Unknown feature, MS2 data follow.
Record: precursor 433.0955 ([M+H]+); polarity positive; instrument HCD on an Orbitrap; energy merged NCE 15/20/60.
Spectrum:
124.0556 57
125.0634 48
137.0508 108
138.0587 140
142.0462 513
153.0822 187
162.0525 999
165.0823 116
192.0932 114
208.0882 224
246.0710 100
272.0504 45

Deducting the [M+H]+ adduct from the precursor gives 433.0955 - 1.0073 = 432.0882 Da.
Mass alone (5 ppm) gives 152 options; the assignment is C17H16F4N4O3S, error +0.7 ppm, RDBE 10.
Assign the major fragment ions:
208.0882 C10H11FN3O+, loss of C7H6F3NO2S
192.0932 C10H11FN3+, loss of C7H6F3NO3S
165.0823 C9H10FN2+, loss of C8H7F3N2O3S
162.0525 C7H7F3N+, loss of C10H10FN3O3S
153.0822 C8H10FN2+, loss of C9H7F3N2O3S
142.0462 C7H6F2N+, loss of C10H11F2N3O3S
137.0508 C7H6FN2+, loss of C10H11F3N2O3S
Q: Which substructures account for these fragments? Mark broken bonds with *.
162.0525 *Nc1ccccc1C(F)(F)F
The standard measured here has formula C17H16F4N4O3S and structure CN1c2ccc(F)cc2N(CCNC(=O)Nc2ccccc2C(F)(F)F)S1(=O)=O.
